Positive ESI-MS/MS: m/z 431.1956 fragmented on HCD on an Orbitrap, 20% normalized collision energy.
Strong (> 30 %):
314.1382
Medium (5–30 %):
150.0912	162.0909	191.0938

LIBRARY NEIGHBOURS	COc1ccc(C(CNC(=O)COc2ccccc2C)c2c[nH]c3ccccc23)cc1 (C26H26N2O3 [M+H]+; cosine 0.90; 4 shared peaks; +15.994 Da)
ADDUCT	[M+H]+
CANDIDATE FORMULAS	C17H36FN2O3PS2 (-1.3 ppm), C26H26N2O4 (-2.2 ppm), C24H25F3N2O2 (+3.5 ppm), C23H36Cl2OS (+4.5 ppm); 76 CHNOPSFCl formulas within 5 ppm
FORMULA	C26H26N2O4
FRAGMENTS	314.1382 C18H20NO4+; 191.0938 C11H13NO2+; 162.0909 C10H12NO+
SMILES	COc1ccc(OCC(=O)NCC(c2ccc(OC)cc2)c2c[nH]c3ccccc23)cc1
